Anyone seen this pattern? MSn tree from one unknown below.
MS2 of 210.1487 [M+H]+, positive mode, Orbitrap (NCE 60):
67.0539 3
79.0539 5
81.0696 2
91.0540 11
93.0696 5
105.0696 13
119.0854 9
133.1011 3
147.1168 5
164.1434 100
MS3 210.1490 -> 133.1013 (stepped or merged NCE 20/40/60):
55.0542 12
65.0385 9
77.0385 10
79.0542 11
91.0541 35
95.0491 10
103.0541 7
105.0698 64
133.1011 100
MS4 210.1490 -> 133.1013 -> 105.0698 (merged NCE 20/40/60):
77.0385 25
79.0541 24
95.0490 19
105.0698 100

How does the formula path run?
C12H20NO2+ -(C2H7NO2)-> C10H13+ -(C2H4)-> C8H9+
What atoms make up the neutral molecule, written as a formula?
C12H19NO2
Structure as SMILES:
NC(C(=O)O)C12CC3CC(CC(C3)C1)C2
